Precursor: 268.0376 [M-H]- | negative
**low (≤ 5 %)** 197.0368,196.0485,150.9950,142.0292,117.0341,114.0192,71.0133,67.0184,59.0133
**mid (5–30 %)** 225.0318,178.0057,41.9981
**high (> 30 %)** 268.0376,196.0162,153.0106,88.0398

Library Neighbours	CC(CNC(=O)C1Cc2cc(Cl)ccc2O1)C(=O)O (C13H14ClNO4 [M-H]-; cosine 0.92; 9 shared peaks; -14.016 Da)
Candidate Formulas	C9H14F2NO2PS (-0.8 ppm), C11H12NO5P (-1.6 ppm), C12H12ClNO4 (-2.3 ppm); 17 CHNOPSFCl formulas within 5 ppm
Formula	C12H12ClNO4
Diagnostic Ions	41.9981 = cyanate
Groups	carboxylic acid, amide, benzene ring, aryl chloride
Smiles	O=C(O)CCNC(=O)C1Cc2cc(Cl)ccc2O1
Instrument	Orbitrap ID-X
Collision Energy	NCE 20/30/60 merged
